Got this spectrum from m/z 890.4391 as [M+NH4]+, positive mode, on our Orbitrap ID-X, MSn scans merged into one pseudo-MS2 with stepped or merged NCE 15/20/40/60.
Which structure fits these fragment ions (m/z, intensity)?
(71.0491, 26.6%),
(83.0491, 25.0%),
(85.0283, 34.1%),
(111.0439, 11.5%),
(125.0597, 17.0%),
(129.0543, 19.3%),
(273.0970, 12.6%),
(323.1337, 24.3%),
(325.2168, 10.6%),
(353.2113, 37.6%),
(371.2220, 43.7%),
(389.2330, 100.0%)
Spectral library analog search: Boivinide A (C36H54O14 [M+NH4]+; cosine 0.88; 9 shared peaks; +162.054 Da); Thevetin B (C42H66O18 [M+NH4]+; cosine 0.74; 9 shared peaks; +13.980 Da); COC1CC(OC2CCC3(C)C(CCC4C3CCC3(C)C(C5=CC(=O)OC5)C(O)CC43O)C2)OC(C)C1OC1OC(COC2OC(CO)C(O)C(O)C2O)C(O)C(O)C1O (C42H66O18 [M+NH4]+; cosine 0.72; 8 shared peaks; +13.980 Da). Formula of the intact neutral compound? C42H64O19. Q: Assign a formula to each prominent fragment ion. 389.2330 C23H33O5+; 371.2220 C23H31O4+; 353.2113 C23H29O3+; 85.0283 C4H5O2+; 71.0491 C4H7O+. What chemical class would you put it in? Lipids and lipid-like molecules > Steroids and steroid derivatives > Steroid lactones. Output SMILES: C1(C2=CC(=O)OC2)CCC2(O)C3CCC4CC(OC5OC(C)C(OC6OC(COC7OC(CO)C(O)C(O)C7O)C(O)C(O)C6O)C(OC)C5O)CCC4(C=O)C3CCC12C. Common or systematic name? Thevetin A.
